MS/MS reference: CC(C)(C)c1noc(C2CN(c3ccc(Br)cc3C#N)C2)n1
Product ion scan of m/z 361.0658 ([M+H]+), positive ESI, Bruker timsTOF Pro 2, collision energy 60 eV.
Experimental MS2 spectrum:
103.042 (42, C7H5N+), 130.053 (100, C8H6N2+), 153.103 (43, C8H13N2O+), 154.949 (29, C6H4Br+), 155.060 (40, C10H7N2+), 181.961 (58, C7H5BrN+), 206.956 (30, C8H4BrN2+), 208.972 (56, C8H6BrN2+)
CCS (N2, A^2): 174.4
